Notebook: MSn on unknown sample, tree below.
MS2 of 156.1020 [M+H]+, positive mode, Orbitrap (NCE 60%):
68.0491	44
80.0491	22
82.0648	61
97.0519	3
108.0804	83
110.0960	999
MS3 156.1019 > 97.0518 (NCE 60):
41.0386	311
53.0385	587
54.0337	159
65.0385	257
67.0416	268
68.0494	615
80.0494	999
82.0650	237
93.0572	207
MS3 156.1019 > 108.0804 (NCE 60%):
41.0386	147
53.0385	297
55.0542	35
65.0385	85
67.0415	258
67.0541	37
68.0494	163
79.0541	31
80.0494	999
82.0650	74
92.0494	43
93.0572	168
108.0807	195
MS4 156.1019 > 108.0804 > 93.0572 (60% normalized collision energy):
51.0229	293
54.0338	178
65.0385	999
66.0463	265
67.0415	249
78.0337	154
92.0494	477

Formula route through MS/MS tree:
C8H14NO2+ -(C3H7O)-> C5H7NO+
C8H14NO2+ -(CH4O2)-> C7H10N+ -(CH3)-> C6H7N+
{"formula": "C8H13NO2", "smiles": "O=C(O)C12CCCN1CCC2"}
